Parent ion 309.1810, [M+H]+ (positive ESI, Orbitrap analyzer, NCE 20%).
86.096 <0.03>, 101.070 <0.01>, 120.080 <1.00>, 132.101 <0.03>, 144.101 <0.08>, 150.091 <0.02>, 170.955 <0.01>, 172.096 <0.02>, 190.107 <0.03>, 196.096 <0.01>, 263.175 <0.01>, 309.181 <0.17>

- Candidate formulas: C16H24N2O4 (+0.4 ppm), C14H26F2N2OS (+1.1 ppm), C13H25FN2O5 (-3.3 ppm), C17H25FN2S (+4.8 ppm), C14H29O5P (-5.0 ppm); 12 CHNOPSFCl formulas within 5 ppm
- Identify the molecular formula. C16H24N2O4
- Assign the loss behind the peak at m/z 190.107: C8H9N
- What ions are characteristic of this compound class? 86.096 = leucine/isoleucine immonium
- Where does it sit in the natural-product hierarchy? Amino acids and Peptides > Small peptides > Dipeptides
- Detected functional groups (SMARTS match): carboxylic acid, amide, alcohol, primary amine, benzene ring
- Structure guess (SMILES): CC(C)CC(NC(=O)C(O)C(N)Cc1ccccc1)C(=O)O
- Name: Bestatin
